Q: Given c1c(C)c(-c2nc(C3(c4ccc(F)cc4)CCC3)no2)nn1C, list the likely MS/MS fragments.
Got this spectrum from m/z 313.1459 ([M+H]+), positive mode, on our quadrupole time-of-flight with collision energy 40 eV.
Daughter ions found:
strong, over 30%: 109.045 [C7H6F+], 121.045 [C8H6F+], 123.056 [C6H7N2O+], 149.076 [C10H10F+]. medium, 5 to 30%: 101.039, 122.072, 129.071, 134.053 [C9H7F+], 147.061 [C10H8F+], 174.072. weak, up to 5%: 127.055 [C10H7+].
